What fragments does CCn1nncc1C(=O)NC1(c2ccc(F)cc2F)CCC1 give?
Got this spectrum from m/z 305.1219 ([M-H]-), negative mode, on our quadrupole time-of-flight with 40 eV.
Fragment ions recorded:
MZ:93.021; h:100; assignment:C3HN4-
MZ:257.085; h:97; assignment:C13H10FN4O-
MZ:229.054; h:92; assignment:C11H6FN4O-
MZ:162.038; h:68; assignment:C9H5FNO-
MZ:135.027; h:65
MZ:163.057; h:42
MZ:237.078; h:40; assignment:C13H9N4O-
MZ:188.052; h:18; assignment:C11H7FNO-
